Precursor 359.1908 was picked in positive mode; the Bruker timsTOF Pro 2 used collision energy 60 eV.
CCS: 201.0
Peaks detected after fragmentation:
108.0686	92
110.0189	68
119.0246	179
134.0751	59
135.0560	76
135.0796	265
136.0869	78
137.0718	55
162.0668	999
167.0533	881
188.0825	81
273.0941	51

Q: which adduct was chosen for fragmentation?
[M+H]+
Anyone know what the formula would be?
C19H26N4OS
Deduced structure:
CCCc1cc(C(=O)Nc2ccc(N3CCN(C)CC3)nc2)sc1C
